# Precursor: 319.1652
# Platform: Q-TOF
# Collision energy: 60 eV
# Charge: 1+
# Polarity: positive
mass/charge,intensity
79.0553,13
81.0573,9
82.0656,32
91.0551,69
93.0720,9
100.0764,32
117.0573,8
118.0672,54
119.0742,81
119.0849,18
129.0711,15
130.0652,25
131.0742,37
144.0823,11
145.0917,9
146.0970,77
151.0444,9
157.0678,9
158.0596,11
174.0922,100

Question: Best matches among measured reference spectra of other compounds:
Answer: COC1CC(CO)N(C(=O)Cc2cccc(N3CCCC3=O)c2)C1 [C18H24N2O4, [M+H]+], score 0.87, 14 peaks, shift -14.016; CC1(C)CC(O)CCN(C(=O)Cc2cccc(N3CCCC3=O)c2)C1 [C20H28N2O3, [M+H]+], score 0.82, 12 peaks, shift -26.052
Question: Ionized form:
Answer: [M+H]+
Question: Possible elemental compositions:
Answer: C17H22N2O4 (-0.1 ppm), C8H24FN6O4P (-0.5 ppm), C9H24ClFN6O3 (-1.0 ppm), C12H23ClN6O2 (+2.6 ppm), C12H22F4N2O3 (+4.0 ppm); 34 CHNOPSFCl formulas within 10 ppm
Question: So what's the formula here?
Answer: C17H22N2O4
Question: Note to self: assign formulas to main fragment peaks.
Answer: 174.0922 C11H12NO+, 146.0970 C10H12N+, 131.0742 C9H9N+, 119.0742 C8H9N+, 118.0672 C8H8N+, 100.0764 C5H10NO+, 91.0551 C7H7+, 82.0656 C5H8N+
Question: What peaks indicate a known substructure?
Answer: 91.0551 = benzyl/tropylium
Question: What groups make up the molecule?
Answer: amide; lactam; alcohol; benzene ring; pyrrolidine
Question: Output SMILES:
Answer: O=C1CCCN1c1cccc(CC(=O)N2CC(O)CC2CO)c1
Question: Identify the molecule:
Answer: 1-(3-{2-[(2S,4R)-4-hydroxy-2-(hydroxymethyl)pyrrolidin-1-yl]-2-oxoethyl}phenyl)pyrrolidin-2-one
